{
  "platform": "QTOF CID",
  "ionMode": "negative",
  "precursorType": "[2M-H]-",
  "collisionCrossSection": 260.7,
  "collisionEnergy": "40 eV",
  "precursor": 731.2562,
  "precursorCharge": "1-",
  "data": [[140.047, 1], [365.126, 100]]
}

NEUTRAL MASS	366.1328
FORMULA	C19H18N4O4
SMILES	Cc1nn(Cc2ccc(C(=O)Nc3ccccc3O)cc2)c(C)c1[N+](=O)[O-]
